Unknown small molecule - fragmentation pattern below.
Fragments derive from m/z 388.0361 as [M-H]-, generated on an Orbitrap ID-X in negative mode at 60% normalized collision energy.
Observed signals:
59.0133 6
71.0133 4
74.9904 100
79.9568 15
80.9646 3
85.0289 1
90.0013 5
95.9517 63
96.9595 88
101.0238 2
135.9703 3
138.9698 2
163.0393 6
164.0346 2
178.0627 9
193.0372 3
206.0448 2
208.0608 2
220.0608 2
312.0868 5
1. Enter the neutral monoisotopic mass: 389.0450
2. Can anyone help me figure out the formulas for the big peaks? 96.9595 HO4S-; 95.9517 O4S-; 79.9568 O3S-; 74.9904 C2H3OS-; 59.0133 C2H3O2-
3. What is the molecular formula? C11H19NO10S2
4. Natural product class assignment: Amino acids and Peptides > Amino acid glycosides
5. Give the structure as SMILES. C=CC(O)CC(=NOS(=O)(=O)O)SC1OC(CO)C(O)C(O)C1O
6. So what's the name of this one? Progoitrin
7. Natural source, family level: Brassicaceae
